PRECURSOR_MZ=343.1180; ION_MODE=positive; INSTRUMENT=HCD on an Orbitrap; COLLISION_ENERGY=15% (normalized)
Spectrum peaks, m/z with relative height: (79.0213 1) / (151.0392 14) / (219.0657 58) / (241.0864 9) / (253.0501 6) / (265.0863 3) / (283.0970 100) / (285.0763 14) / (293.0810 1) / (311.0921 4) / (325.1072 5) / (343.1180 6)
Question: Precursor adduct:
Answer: [M+H-H2O]+
Question: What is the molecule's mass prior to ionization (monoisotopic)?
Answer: 360.1209
Question: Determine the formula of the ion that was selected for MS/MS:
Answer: C19H19O6+
Question: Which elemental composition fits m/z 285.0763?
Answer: C16H13O5+
Question: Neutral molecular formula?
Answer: C19H20O7
Question: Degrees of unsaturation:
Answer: 10
Question: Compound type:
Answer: Organoheterocyclic compounds / Benzofurans
Question: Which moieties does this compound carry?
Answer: ester; ketone; phenol; alcohol; methoxy; benzene ring
Question: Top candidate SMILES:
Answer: Oc1cc(C)cc2c1C(=O)C1(O2)C(O)C=CC(CC(C)=O)C1C(=O)OC
